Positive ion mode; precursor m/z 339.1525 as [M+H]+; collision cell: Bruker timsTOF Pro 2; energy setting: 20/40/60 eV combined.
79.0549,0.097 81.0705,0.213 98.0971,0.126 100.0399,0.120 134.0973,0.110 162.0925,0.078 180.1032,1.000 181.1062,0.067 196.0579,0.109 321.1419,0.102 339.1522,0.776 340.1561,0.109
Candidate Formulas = C12H24ClFN6S (-1.0 ppm), C12H26N4O3S2 (+1.7 ppm), C17H20F2N2O3 (+3.0 ppm); 51 CHNOPSFCl formulas within 10 ppm
Formula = C17H20F2N2O3
Smiles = CC(C)(C)c1cnc(CCC(=O)Nc2ccc(OC(F)F)cc2)o1
